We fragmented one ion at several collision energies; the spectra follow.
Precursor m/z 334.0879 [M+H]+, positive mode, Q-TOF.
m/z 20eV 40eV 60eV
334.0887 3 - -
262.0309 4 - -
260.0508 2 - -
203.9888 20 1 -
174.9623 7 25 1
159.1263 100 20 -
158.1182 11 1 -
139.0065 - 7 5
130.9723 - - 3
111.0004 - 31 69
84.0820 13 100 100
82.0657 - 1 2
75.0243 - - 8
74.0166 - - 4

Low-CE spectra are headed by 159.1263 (C8H17NO2+); high-CE spectra are headed by 84.0820 (C5H10N+).
Question: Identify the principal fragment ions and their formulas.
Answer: 203.9888 C7H7ClNO2S+, 174.9623 C6H4ClO2S+, 159.1263 C8H17NO2+, 158.1182 C8H16NO2+, 111.0004 C6H4Cl+, 84.0820 C5H10N+
Question: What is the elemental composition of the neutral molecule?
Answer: C14H20ClNO4S
Question: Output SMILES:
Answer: COCC1CN(S(=O)(=O)c2ccccc2Cl)CC(C)(C)O1
Question: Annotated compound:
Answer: 4-(2-chlorobenzenesulfonyl)-6-(methoxymethyl)-2,2-dimethylmorpholine
